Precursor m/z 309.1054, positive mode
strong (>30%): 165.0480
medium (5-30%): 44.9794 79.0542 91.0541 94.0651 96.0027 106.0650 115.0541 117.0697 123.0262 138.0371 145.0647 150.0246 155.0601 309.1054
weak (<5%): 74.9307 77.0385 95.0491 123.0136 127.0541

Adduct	[M+H]+
Candidate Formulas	C10H17F5N2OS (-0.2 ppm), C18H16N2OS (-0.7 ppm), C11H13FN8S (+4.3 ppm); 26 CHNOPSFCl formulas within 5 ppm
Formula	C18H16N2OS
Fragments	165.0480 C8H9N2S+; 150.0246 C7H6N2S+; 145.0647 C10H9O+; 117.0697 C9H9+; 79.0542 C6H7+
Rdbe	12
Smiles	Cc1ccc2nc(NC(=O)C3CC3c3ccccc3)sc2c1
Name	N-(6-Methyl-1,3-benzothiazol-2-yl)-2-phenylcyclopropanecarboxamide
Instrument	Orbitrap ID-X, MSn scans merged into one pseudo-MS2
Collision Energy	stepped or merged NCE 20/30/40/60
